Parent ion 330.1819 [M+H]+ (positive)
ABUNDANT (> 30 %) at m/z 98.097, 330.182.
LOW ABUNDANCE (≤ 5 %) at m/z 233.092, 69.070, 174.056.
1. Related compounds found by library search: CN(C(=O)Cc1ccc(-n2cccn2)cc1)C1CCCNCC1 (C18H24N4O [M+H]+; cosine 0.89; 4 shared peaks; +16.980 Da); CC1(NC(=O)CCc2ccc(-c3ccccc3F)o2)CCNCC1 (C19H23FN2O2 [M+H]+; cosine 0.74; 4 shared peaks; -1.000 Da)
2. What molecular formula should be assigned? C18H23N3O3
3. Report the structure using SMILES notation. COc1ccc(-c2cc(C(=O)N(C)C3CCNCC3C)on2)cc1
4. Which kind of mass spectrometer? Bruker timsTOF Pro 2
5. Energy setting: 20 eV
6. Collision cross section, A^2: 188.8
